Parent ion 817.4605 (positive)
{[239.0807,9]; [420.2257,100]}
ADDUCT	[2M+Na]+
NEUTRAL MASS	397.2365
FORMULA	C23H31N3O3
FRAGMENTS	420.2257 C23H31N3NaO3+; 239.0807 C14H11N2O2+
GROUPS	lactam, urea, benzene ring
SMILES	O=C1c2ccccc2CCN1CCNC(=O)N1CC2(CCC2)C1C1CCOCC1
INSTRUMENT	Bruker timsTOF Pro 2
COLLISION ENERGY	60 eV
CCS	281.7
